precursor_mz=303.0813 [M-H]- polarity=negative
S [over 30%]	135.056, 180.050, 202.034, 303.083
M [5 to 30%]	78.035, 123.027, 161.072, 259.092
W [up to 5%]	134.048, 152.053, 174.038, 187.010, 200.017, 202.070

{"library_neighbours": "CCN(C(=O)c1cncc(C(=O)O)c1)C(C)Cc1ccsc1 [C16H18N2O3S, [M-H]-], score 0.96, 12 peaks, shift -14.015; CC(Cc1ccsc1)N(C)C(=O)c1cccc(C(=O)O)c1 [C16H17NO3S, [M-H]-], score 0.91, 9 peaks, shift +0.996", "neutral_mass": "304.0882", "candidate_formulas": "C15H16N2O3S (+1.4 ppm), C10H19F3N2OS2 (-1.7 ppm), C9H22Cl2N4OS (-1.8 ppm), C12H14F2N2O5 (+4.9 ppm), C8H16F3N4O3P (-8.7 ppm); 60 CHNOPSFCl formulas within 10 ppm", "formula": "C15H16N2O3S", "fragments": "259.092 C14H15N2OS-, 180.050 C9H10NOS-, 161.072 C9H9N2O-, 135.056 C7H7N2O-, 123.027 C7H7S-, 78.035 C5H4N-", "smiles": "CC(Cc1ccsc1)N(C)C(=O)c1ccc(C(=O)O)nc1", "instrument": "Bruker timsTOF Pro 2", "collision_energy": "20 eV", "ccs": "178.4"}
